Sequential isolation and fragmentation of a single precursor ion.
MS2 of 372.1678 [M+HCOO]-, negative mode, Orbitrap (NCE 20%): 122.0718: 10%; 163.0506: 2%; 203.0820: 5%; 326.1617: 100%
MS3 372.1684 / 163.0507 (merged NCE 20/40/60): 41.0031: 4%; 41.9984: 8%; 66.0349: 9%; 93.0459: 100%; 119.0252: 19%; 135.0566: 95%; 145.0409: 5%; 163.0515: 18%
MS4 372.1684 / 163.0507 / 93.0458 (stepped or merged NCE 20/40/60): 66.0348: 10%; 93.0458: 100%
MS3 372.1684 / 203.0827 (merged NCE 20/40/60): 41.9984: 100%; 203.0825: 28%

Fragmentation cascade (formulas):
C18H22N5O4-, minus C7H11N3O2 gives C11H11N2O2-
Question: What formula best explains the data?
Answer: C17H21N5O2
Question: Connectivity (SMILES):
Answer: CCc1nc(C(C)NC(=O)c2ccc3c(c2)CCN3C(C)=O)n[nH]1
